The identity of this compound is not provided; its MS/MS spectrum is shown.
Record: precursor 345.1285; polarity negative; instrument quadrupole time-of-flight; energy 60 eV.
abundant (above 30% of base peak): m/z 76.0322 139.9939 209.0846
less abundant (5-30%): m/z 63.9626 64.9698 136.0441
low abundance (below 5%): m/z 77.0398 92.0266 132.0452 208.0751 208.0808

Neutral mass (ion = [M-H]-): 345.1285 + 1.0073 = 346.1358 Da.
78 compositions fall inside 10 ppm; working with C18H22N2O3S (+1.9 ppm; RDBE 9).
My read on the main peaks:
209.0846 C14H11NO-, loss of C4H10NO2S
139.9939 C6H4O2S-, loss of C12H17N2O
136.0441 C4H10NO2S-, loss of C14H11NO
76.0322 C6H4-, loss of C12H17N2O3S
63.9626 O2S-, loss of C18H21N2O
Here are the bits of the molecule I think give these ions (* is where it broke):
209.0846 *c1ccc(C(=O)Nc2cccc(C)c2)cc1
139.9939 *c1ccc(S(*)(=O)=O)cc1
136.0441 *S(=O)(=O)N(CC)CC
Identification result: 4-(diethylsulfamoyl)-N-(3-methylphenyl)benzamide (C18H22N2O3S) with SMILES CCN(CC)S(=O)(=O)c1ccc(C(=O)Nc2cccc(C)c2)cc1.
